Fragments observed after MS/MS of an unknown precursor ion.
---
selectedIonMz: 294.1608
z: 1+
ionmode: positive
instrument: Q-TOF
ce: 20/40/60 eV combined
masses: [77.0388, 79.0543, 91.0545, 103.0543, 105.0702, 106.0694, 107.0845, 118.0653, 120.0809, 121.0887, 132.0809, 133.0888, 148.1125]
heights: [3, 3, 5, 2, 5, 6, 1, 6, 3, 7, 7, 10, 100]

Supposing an [M+H]+ ion, M works out to 294.1608 - 1.0073 = 293.1535 Da.
formula_candidates=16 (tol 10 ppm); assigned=C18H19N3O; error=+2.4 ppm; rdbe=11
Fragments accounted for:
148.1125 C10H14N+, loss of C8H6N2O
133.0888 C9H11N+, loss of C9H9N2O
132.0809 C9H10N+, loss of C9H10N2O
121.0887 C8H11N+, loss of C10H9N2O
118.0653 C8H8N+, loss of C10H12N2O
The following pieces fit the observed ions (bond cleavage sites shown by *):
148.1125 *C(C)Nc1cc(C)cc(C)c1
121.0887 *Nc1cc(C)cc(C)c1
118.0653 *Nc1cc(C)cc(C)c1
The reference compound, Cc1cc(C)cc(NC(C)C(=O)Nc2cccc(C#N)c2)c1, has the formula C18H19N3O.
